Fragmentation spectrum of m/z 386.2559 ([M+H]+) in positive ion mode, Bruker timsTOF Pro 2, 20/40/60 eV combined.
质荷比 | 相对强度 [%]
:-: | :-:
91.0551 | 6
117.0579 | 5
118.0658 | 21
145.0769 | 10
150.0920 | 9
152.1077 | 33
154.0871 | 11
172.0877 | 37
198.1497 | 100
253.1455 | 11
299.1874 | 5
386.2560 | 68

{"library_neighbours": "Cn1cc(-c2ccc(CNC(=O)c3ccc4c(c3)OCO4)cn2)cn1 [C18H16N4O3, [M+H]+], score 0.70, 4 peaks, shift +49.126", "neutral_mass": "385.2478", "formula": "C21H31N5O2", "precursor_ion": "C21H32N5O2+", "diagnostic_ions": "91.0551 = benzyl/tropylium", "smiles": "C1C(OCC)CC1(CNCc1ccc(-n2cncn2)c(C)c1)N1CCOCC1"}
